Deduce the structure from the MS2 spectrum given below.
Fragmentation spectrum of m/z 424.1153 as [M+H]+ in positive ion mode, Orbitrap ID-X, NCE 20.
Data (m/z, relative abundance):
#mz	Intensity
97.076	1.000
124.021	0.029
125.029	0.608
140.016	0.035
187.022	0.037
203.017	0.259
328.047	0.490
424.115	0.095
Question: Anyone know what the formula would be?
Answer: C19H22FN3O3S2
Question: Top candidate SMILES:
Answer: CCOc1ccc(S(=O)(=O)NCC(c2ccsc2)n2nc(C)cc2C)cc1F
